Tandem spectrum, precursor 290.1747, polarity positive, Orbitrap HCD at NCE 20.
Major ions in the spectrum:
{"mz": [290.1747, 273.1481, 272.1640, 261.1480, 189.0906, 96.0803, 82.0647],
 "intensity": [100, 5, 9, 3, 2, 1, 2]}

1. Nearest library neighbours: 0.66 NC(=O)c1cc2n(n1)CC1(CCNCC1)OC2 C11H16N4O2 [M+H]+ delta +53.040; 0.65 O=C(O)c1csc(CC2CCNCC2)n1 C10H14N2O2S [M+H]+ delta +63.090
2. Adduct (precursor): [M+H]+
3. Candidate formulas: C15H25F2NS (-0.5 ppm), C17H23NO3 (-1.3 ppm), C11H24N5O2P (+2.3 ppm), C12H23F4NO2 (+3.2 ppm), C10H20FN7O2 (+4.1 ppm); 8 CHNOPSFCl formulas within 5 ppm
4. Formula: C17H23NO3
5. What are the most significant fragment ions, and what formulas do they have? 273.1481 C17H21O3+, 272.1640 C17H22NO2+, 261.1480 C16H21O3+
6. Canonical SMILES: COc1cc2c(cc1OC)C(=O)C(CC1CCNCC1)C2
